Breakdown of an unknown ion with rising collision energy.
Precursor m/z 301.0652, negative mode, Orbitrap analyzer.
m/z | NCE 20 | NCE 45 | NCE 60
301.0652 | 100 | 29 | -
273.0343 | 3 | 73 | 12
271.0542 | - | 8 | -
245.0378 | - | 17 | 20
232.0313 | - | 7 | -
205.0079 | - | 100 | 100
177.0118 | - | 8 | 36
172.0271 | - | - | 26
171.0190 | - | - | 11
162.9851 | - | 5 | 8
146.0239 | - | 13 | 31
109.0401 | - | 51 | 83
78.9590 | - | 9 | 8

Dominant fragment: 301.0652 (C15H13N2O3S-) at low energy, 205.0079 (C9H5N2O2S-) at high energy.
ADDUCT: [M-H]-
FRAGMENTS: 273.0343 C13H9N2O3S-; 245.0378 C12H9N2O2S-; 205.0079 C9H5N2O2S-; 177.0118 C8H5N2OS-
FORMULA: C15H14N2O3S
SMILES: O=C(Nc1nc(-c2ccc3c(c2)OCCO3)cs1)C1CC1
